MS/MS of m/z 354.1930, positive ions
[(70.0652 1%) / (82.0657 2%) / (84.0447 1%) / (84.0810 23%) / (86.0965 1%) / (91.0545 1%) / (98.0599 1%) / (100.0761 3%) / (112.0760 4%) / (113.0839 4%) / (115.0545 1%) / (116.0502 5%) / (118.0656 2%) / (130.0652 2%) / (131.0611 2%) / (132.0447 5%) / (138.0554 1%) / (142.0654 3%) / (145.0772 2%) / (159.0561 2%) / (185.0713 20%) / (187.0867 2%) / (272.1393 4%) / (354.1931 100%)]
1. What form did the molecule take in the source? [M+H]+
2. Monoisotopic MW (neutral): 353.1852
3. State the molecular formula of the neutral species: C19H23N5O2
4. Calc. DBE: 11
5. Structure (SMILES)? c1cnc(C)n1Cc1cccc(-c2noc(C3CN(C)CC(C)O3)n2)c1
6. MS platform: Bruker timsTOF Pro 2
7. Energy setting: stepped 20/40/60 eV
8. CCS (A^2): 199.3
